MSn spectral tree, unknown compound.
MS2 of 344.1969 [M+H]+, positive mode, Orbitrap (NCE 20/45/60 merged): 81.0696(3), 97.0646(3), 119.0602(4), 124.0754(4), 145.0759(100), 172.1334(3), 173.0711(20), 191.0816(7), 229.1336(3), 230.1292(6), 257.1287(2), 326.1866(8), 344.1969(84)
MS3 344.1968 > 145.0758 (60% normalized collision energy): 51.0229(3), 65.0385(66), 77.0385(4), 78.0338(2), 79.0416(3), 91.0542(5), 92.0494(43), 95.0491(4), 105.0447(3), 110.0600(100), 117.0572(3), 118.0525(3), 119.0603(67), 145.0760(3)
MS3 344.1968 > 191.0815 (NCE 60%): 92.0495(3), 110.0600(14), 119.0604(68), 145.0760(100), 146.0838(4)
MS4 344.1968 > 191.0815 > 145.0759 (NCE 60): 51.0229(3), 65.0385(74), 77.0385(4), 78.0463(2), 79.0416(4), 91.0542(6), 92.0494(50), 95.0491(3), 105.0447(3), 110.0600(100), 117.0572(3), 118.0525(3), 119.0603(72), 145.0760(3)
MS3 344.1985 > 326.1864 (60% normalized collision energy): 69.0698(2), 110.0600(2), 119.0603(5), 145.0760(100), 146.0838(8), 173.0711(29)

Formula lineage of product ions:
C19H26N3O3+ -(C10H17NO3)-> C9H9N2+
C19H26N3O3+ -(H2O)-> C19H24N3O2+
1. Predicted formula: C19H25N3O3
2. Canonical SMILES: Cc1cccn2cc(CC(=O)N3CC(C)OC4(CCOCC4)C3)nc12
